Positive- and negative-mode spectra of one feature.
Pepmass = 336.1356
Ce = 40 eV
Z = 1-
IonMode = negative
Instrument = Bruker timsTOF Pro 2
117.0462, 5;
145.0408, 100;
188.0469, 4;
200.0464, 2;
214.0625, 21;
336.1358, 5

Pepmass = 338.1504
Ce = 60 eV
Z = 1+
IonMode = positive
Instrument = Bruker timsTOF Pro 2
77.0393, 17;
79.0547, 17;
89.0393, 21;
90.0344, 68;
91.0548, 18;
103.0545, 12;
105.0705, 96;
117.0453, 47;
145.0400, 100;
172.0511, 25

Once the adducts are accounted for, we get 337.1429 from 336.1356 as [M-H]-, 337.1431 from 338.1504 as [M+H]+.
formula: C19H19N3O3
fragments: from the [M-H]- precursor, 214.0625 C11H8N3O2-, 188.0469 C9H6N3O2-, 145.0408 C8H5N2O-, 117.0462 C7H5N2-
smiles: Cc1cccc(CC(CO)NC(=O)c2n[nH]c3ccccc3c2=O)c1
